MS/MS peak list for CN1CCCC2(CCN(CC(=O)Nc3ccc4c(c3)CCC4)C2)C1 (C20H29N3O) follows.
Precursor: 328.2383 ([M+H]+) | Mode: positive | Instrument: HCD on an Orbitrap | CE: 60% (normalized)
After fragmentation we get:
BIG PEAKS: m/z 124.112 [C8H14N+]
MID-SIZE PEAKS: m/z 122.096 [C8H12N+]; 146.096 [C10H12N+]; 58.065 [C3H8N+]; 94.065 [C6H8N+]; 110.096 [C7H12N+]; 167.154 [C10H19N2+]; 96.080 [C6H10N+]
